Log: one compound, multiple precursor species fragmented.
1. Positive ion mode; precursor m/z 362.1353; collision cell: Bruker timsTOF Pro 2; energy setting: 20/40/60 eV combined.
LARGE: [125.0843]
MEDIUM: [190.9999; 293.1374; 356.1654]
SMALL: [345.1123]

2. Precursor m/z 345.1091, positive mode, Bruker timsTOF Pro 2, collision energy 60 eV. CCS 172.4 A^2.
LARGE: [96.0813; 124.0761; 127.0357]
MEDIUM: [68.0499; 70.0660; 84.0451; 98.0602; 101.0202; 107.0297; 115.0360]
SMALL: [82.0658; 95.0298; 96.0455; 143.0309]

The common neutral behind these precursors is 344.1015 from 362.1353 as [M+NH4]+; 344.1018 from 345.1091 as [M+H]+.
Q: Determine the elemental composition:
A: C15H18F2N2O3S
Q: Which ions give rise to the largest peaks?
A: from the [M+H]+ precursor, 127.0357 C7H5F2+, 124.0761 C7H10NO+, 107.0297 C7H4F+, 96.0813 C6H10N+, 70.0660 C4H8N+
Q: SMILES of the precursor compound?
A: N1(CC=C)CCC(N(C)S(=O)(=O)c2cc(F)c(C)cc2F)C1=O
Q: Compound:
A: 2,5-difluoro-N,4-dimethyl-N-[2-oxo-1-(prop-2-en-1-yl)pyrrolidin-3-yl]benzene-1-sulfonamide
